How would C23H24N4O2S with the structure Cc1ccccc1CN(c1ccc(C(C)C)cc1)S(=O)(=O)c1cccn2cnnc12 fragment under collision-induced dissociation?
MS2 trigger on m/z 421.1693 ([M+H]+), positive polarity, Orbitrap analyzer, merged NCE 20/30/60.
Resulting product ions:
421.1696 | 78 / 357.2076 | 4 / 317.1071 | 5 / 239.1670 | 30 / 224.1434 | 8 / 120.0803 | 3 / 105.0695 | 100 / 79.0538 | 3
